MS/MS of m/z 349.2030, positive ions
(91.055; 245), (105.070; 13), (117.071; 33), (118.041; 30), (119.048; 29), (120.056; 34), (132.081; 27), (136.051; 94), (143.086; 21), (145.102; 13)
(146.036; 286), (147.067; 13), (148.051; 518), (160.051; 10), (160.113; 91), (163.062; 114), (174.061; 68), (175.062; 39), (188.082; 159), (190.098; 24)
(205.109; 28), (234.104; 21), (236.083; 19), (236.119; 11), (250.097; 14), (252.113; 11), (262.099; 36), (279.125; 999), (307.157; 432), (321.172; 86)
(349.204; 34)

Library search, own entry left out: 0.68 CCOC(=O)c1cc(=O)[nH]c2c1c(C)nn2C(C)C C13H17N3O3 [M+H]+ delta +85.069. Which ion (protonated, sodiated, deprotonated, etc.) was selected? [M+H]+. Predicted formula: C21H24N4O. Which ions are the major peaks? 307.157 C18H19N4O+; 279.125 C16H15N4O+; 188.082 C10H10N3O+; 163.062 C7H7N4O+; 160.113 C11H14N+; 148.051 C7H6N3O+; 146.036 C7H4N3O+; 91.055 C7H7+. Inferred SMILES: CC(C)n1ncc2cc(C(=O)NCC3(c4ccccc4)CCC3)cnc21. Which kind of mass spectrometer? Bruker timsTOF Pro 2. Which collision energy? 40 eV. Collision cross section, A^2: 190.3.
